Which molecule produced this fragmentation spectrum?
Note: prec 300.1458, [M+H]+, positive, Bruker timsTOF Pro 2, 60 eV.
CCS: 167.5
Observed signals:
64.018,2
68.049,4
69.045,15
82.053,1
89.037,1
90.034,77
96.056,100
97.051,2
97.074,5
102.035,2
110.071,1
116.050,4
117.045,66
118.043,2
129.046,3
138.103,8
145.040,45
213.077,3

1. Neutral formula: C15H17N5O2
2. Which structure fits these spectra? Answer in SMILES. c1(COC(=O)c2cccc3cn[nH]c23)nnc(C)n1CCC
3. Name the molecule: (5-methyl-4-propyl-4H-1,2,4-triazol-3-yl)methyl 1H-indazole-7-carboxylate
